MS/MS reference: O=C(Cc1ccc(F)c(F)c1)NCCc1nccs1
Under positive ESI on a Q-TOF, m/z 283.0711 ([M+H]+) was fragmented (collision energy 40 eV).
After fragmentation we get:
strong [30-100%] at m/z 112.022 [C5H6NS+].
medium [5-30%] at m/z 100.022 [C4H6NS+]; 127.036 [C7H5F2+].
weak [0-5%] at m/z 114.018; 129.048 [C5H9N2S+].
CCS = 162.6
